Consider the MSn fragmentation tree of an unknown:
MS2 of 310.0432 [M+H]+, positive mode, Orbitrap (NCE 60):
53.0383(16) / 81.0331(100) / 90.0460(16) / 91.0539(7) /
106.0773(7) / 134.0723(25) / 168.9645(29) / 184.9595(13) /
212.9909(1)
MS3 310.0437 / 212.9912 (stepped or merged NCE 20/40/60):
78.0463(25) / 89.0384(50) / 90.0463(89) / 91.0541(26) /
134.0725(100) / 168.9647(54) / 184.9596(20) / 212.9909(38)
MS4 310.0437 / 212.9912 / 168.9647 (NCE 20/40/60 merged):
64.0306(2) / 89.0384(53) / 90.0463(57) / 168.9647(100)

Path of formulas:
C14H17BrNO2+, minus C5H7NO gives C9H10BrO+, minus C2H4O gives C7H6Br+
{"formula": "C14H16BrNO2", "smiles": "CCOc1ccc(Br)cc1CNCc1ccco1"}
